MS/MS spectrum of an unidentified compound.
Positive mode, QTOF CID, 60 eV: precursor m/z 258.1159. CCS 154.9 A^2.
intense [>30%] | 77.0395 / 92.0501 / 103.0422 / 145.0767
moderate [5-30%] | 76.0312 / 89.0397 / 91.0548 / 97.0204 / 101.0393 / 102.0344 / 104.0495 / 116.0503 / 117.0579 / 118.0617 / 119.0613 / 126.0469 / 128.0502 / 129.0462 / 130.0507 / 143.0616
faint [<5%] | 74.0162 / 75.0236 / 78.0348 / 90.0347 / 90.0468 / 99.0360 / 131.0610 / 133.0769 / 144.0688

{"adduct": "[M+H]+", "formula": "C13H12FN5", "smiles": "c1nc(NCc2nc3ccccc3n2C)ncc1F"}
